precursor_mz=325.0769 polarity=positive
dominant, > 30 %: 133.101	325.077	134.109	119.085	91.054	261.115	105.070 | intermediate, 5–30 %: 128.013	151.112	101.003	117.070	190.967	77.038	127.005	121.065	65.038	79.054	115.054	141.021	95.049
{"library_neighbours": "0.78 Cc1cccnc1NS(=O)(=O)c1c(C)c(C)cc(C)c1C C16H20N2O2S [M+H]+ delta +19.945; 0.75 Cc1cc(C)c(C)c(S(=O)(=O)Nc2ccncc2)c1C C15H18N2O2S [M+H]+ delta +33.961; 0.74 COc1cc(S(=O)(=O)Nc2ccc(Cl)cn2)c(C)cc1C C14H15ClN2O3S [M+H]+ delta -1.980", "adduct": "[M+H]+", "candidate_formulas": "C21H9FN2O (-0.8 ppm), C15H17ClN2O2S (-0.9 ppm), C12H12N4O7 (-3.0 ppm); 47 CHNOPSFCl formulas within 5 ppm", "formula": "C15H17ClN2O2S", "fragments": "134.109 C10H14+, 133.101 C10H13+, 119.085 C9H11+", "diagnostic_ions": "77.038 = phenyl", "groups": "sulfonamide, benzene ring, pyridine, aryl chloride", "smiles": "Cc1cc(C)c(C)c(S(=O)(=O)Nc2ccc(Cl)cn2)c1C", "instrument": "Orbitrap ID-X, MSn scans merged into one pseudo-MS2", "collision_energy": "stepped or merged NCE 20/30/40/60"}
